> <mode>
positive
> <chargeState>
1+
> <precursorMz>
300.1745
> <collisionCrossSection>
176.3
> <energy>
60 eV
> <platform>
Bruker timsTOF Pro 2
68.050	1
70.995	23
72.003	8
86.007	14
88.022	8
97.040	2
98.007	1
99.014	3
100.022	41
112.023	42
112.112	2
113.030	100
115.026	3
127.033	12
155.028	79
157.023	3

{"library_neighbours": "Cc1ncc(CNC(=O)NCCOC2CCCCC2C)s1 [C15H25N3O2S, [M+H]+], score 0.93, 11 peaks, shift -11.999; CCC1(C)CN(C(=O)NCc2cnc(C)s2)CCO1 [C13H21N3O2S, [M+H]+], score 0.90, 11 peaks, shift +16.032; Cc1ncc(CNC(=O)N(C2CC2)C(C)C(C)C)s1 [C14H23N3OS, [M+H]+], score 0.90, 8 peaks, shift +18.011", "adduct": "[M+H]+", "formula": "C14H25N3O2S", "fragments": "155.028 C6H7N2OS+, 113.030 C5H7NS+, 112.023 C5H6NS+", "smiles": "Cc1ncc(CNC(=O)NCC(C)(C)C(O)C(C)C)s1"}
